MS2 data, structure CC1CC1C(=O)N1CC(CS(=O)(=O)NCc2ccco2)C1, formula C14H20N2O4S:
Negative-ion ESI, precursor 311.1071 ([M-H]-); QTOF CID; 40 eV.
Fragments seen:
strong (>30%): 138.0927 63.9632 64.9708 98.0618 136.0765 109.0665
medium (5-30%): 81.0349 111.0814 67.0193 160.0072 94.0296 91.9815 167.1179 114.9845 86.9910 134.0595
